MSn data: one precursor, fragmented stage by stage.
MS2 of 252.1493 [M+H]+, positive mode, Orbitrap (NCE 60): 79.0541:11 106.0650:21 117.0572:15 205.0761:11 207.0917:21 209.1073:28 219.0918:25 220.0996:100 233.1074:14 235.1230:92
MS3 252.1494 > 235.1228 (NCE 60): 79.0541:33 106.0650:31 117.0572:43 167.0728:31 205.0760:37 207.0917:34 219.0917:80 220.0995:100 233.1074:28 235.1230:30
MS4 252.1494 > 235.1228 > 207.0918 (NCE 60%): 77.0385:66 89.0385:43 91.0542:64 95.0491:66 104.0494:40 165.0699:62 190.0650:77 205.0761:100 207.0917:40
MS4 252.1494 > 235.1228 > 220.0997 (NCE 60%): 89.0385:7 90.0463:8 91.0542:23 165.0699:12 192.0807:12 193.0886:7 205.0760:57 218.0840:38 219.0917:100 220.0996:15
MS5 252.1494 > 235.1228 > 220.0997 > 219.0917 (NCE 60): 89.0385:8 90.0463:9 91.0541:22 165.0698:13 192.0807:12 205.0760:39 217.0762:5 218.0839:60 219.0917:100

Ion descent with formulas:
C16H18N3+ -(H3N)-> C16H15N2+ -(C2H4)-> C14H11N2+
C16H18N3+ -(H3N)-> C16H15N2+ -(CH3)-> C15H12N2+ -(H)-> C15H11N2+
State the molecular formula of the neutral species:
C16H17N3
Can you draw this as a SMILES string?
Cc1cccc2nc(C(C)N)n(-c3ccccc3)c12
What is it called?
(R)-1-(7-METHYL-1-PHENYL-1H-BENZO[D]IMIDAZOL-2-YL)ETHANAMINE
